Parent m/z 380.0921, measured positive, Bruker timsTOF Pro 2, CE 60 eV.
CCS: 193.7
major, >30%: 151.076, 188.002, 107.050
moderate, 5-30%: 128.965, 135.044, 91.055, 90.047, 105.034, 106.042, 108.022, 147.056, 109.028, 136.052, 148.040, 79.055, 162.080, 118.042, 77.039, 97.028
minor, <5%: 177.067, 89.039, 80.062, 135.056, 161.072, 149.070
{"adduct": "[M+H]+", "fragments": "151.076 C9H11O2+, 135.044 C8H7O2+, 128.965 C4HO3S+, 107.050 C7H7O+, 91.055 C7H7+", "formula": "C16H17N3O6S", "rdbe": "10", "smiles": "COc1ccc(Cc2noc(-c3cc(S(N)(=O)=O)oc3C)n2)cc1OC"}
